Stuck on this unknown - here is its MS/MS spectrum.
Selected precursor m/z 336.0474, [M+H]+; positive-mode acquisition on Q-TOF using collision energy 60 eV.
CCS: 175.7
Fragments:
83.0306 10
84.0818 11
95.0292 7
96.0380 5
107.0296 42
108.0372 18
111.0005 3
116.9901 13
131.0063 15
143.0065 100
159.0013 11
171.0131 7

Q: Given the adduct [M+H]+, what is the neutral mass? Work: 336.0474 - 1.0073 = 335.0401 Da.
Mass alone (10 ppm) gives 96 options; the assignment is C13H15ClFNO4S, error +2.1 ppm, RDBE 6.
Which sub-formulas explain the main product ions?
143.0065 C7H5ClF+, loss of C6H11NO4S
131.0063 C6H5ClF+, loss of C7H11NO4S
108.0372 C7H5F+, loss of C6H11ClNO4S
107.0296 C7H4F+, loss of C6H12ClNO4S
95.0292 C6H4F+, loss of C7H12ClNO4S
84.0818 C5H10N+, loss of C8H6ClFO4S; tetrahydropyridinium (piperidine type)
Structural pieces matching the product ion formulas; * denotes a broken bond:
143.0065 *c1cc(C)c(F)cc1Cl
131.0063 *c1cc(*)c(Cl)cc1F
108.0372 *c1cc(C)c(F)cc1*
107.0296 *c1cc(C)c(F)cc1*
The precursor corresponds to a C13H15ClFNO4S species with structure Cc1cc(S(=O)(=O)N2CCCCC2C(=O)O)c(Cl)cc1F.
